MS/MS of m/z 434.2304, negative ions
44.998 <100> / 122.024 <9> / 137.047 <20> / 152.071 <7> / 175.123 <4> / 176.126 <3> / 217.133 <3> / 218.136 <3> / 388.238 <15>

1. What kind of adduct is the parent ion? [M+HCOO]-
2. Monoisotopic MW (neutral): 389.2315
3. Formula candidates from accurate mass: C21H37ClFNS (+0.7 ppm), C12H33FN7O4P (+1.6 ppm), C21H31N3O4 (+1.9 ppm), C11H32FN9O3S (-2.8 ppm), C16H32ClN7O2 (+4.1 ppm); 22 CHNOPSFCl formulas within 5 ppm
4. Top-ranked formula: C21H31N3O4
5. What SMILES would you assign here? COc1cccc(NC(=O)NC2CC3CCC(C2)N3C2CCOCC2)c1OC
6. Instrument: Orbitrap ID-X
7. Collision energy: NCE 15/20/60 merged
